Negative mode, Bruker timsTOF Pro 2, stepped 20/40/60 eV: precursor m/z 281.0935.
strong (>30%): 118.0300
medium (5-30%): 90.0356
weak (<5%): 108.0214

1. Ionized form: [M-H]-
2. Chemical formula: C16H14N2O3
3. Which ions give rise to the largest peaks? 118.0300 C7H4NO-; 90.0356 C6H4N-
4. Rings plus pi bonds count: 11
5. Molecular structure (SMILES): COc1ccc(NC(=O)COc2ccccc2C#N)cc1
